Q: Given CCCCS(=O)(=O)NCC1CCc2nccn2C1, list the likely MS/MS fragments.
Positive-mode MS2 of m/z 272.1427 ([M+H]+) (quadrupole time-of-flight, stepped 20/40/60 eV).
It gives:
**+++ (above 30% of base peak)** 272.1433	121.0765
**++ (5-30%)** 152.1187	96.0684	95.0607	82.0526	81.0448
**+ (below 5%)** 107.0609
CCS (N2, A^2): 161.9
